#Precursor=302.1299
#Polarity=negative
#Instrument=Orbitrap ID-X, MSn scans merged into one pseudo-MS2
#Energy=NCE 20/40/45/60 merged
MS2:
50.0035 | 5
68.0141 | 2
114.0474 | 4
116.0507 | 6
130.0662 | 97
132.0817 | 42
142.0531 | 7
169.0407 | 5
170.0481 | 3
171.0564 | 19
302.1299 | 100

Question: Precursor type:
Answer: [M-H]-
Question: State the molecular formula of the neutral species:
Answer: C19H17N3O
Question: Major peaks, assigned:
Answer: 171.0564 C10H7N2O-; 132.0817 C9H10N-; 130.0662 C9H8N-
Question: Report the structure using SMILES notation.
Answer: CC1CN(C(=O)c2cn[nH]c2-c2ccccc2)c2ccccc21
